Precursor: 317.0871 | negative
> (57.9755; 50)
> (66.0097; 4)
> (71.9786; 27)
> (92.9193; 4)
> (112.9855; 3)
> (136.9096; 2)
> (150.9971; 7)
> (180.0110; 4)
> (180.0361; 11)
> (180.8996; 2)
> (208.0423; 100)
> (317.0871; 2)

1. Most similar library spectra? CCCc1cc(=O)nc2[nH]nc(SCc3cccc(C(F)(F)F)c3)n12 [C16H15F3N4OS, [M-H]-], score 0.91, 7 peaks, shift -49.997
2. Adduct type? [M-H]-
3. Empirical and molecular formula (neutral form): C15H15FN4OS
4. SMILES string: c12nc(=O)cc(CCC)n1c(SCc1ccccc1F)n[nH]2
5. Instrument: Orbitrap ID-X, MSn scans merged into one pseudo-MS2
6. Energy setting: merged NCE 15/20/40/60
